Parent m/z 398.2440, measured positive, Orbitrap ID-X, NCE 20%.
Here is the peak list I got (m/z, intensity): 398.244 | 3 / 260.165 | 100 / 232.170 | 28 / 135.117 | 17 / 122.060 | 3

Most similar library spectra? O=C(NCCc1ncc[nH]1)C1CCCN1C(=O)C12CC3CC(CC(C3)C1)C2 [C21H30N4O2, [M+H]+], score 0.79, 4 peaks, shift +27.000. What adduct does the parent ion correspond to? [M+H]+. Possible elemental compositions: C23H31N3O3 (+0.5 ppm), C21H33F2N3S (+1.0 ppm), C13H29F2N9O3 (+1.5 ppm), C13H32FN9O2S (-4.1 ppm); 23 CHNOPSFCl formulas within 5 ppm. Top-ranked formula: C23H31N3O3. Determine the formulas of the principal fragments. 260.165 C16H22NO2+; 232.170 C15H22NO+; 135.117 C10H15+; 122.060 C7H8NO+. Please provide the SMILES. C12(C(=O)N3CCCC3C(=O)NCc3ccc(OC)nc3)CC3CC(CC(C3)C1)C2.
